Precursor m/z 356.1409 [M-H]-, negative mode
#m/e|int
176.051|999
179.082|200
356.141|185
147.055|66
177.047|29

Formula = C19H20FN3O3
Precursor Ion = C19H19FN3O3-
Fragments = 179.082 C9H11N2O2-, 147.055 C8H7N2O-
Smiles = COc1ccccc1CNC(=O)NC1CC(=O)N(c2cccc(F)c2)C1
Instrument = Orbitrap ID-X
Collision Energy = NCE 15
